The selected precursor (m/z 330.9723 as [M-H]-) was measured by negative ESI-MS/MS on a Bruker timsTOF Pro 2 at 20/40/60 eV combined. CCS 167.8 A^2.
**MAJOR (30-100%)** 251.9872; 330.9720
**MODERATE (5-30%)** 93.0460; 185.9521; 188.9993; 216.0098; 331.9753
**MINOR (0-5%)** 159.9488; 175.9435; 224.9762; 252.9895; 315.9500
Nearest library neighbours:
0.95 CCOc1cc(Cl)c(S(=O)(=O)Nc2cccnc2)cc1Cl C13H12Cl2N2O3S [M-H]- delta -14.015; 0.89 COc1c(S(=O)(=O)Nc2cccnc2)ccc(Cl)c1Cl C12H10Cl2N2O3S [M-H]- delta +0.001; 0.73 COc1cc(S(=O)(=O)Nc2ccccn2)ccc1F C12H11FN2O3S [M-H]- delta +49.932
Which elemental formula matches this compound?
C12H10Cl2N2O3S
Looking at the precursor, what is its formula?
C12H9Cl2N2O3S-
The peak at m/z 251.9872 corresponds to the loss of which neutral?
CH2ClNO
Any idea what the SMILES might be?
COc1cc(Cl)c(S(=O)(=O)Nc2cccnc2)cc1Cl
